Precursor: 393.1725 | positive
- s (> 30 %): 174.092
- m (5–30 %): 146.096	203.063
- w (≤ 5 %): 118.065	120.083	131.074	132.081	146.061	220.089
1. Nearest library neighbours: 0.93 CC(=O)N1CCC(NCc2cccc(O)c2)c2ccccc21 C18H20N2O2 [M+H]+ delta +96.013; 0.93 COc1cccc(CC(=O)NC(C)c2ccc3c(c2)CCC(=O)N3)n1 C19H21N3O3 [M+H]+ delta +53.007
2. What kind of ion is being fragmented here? [M+H]+
3. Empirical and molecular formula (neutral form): C22H21FN4O2
4. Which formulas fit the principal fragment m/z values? 203.063 C11H8FN2O+, 146.096 C10H12N+, 132.081 C9H10N+
5. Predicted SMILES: Cc1cc(F)ccc1-n1ccc(C(=O)NC(C)c2ccc3c(c2)CCC(=O)N3)n1
6. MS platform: Bruker timsTOF Pro 2
7. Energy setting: stepped 20/40/60 eV
8. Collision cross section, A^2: 294.3
